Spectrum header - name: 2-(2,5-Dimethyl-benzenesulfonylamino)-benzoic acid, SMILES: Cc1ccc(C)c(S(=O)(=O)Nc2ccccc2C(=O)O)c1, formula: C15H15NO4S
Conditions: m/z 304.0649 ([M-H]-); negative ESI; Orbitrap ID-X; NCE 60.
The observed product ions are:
mass:
91.042; 92.050; 121.065; 151.021; 155.004; 179.086; 180.081; 194.096; 196.112; 260.074
Rel. Int.:
100; 44; 8; 24; 7; 4; 8; 15; 34; 11
label:
C6H5N-; C6H6N-; -; C8H7OS-; C6H5NO2S-; -; -; -; -; C14H14NO2S-
